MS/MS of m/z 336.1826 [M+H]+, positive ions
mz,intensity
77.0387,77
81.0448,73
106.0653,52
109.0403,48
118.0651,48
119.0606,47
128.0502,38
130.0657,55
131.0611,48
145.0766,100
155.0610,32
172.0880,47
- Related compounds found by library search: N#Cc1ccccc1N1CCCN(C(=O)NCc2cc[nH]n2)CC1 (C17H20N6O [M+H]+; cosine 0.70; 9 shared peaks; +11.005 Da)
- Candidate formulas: C19H21N5O (+2.1 ppm), C15H26FNO6 (+2.7 ppm), C15H29NO5S (-3.9 ppm), C14H21F4N5 (+6.0 ppm); 26 CHNOPSFCl formulas within 10 ppm
- Neutral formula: C19H21N5O
- Annotated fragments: 145.0766 C9H9N2+, 118.0651 C8H8N+, 109.0403 C5H5N2O+, 81.0448 C4H5N2+, 77.0387 C6H5+
- Going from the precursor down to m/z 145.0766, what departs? C10H13N3O
- Assigned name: N-(3-cyclopentyl-1-phenyl-1H-pyrazol-5-yl)-2-(1H-imidazol-1-yl)acetamide
- Report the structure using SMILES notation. O=C(Cn1ccnc1)Nc1cc(C2CCCC2)nn1-c1ccccc1
- Which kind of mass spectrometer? Bruker timsTOF Pro 2
- CE: 60 eV
- CCS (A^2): 188.7
